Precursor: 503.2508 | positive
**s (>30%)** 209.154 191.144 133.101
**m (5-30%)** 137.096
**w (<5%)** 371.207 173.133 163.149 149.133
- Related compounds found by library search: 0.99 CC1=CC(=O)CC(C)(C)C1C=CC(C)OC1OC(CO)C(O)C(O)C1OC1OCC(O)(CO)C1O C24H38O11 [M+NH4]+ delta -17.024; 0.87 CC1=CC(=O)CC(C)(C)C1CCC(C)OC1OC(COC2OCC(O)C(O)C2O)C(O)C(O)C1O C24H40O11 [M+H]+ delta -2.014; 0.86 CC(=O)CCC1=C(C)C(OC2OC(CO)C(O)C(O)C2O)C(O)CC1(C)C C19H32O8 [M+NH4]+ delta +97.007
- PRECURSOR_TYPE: [M+H]+
- Chemical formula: C24H38O11
- Note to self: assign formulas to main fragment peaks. 209.154 C13H21O2+; 191.144 C13H19O+; 133.101 C10H13+
- npclassifier: Terpenoids; Apocarotenoids; Megastigmanes
- SMILES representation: CC1=CC(=O)CC(C)(C)C1C=CC(C)OC1OC(COC2OCC(O)C(O)C2O)C(O)C(O)C1O
- Which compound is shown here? Eriojaposide A
- Which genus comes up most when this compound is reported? Eriobotrya
- Which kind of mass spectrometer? Orbitrap ID-X
- Which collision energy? NCE 20
